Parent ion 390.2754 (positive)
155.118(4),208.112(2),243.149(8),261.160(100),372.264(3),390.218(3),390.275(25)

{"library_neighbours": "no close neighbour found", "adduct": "[M+H]+", "formula": "C22H35N3O3", "fragments": "372.264 C22H34N3O2+; 261.160 C15H21N2O2+; 243.149 C15H19N2O+; 155.118 C8H15N2O+", "groups": "alcohol, tertiary amine, urea, benzene ring, piperidine", "smiles": "CC1CC(CNC(=O)NCC2CCN(CC(O)c3ccccc3)CC2)CCO1", "instrument": "Orbitrap ID-X", "collision_energy": "NCE 20%"}
